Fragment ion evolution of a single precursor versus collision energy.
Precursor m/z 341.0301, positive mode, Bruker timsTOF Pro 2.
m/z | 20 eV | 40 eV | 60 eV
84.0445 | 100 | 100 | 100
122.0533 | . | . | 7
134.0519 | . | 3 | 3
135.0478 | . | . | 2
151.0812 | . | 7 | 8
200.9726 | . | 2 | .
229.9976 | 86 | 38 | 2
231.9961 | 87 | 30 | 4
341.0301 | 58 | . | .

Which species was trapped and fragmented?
[M+H]+
Annotate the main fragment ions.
229.9976 C9H10BrFN+, 84.0445 C4H6NO+
State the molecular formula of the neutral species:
C14H14BrFN2O2
Proposed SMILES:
O=C1CCC(C(=O)N2CCc3c(Br)ccc(F)c3C2)N1
Proposed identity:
(5R)-5-(5-bromo-8-fluoro-1,2,3,4-tetrahydroisoquinoline-2-carbonyl)pyrrolidin-2-one
